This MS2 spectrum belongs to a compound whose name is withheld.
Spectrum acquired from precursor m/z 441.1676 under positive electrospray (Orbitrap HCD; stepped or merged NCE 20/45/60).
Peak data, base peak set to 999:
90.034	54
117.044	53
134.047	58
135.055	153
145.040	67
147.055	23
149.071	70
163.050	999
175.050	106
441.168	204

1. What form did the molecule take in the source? [M+H]+
2. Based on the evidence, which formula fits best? C24H20N6O3
3. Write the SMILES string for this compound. COc1ccn2c(C(=O)Nc3ccc(NC(=O)c4cc5ccccn5n4)cc3C)cnc2c1
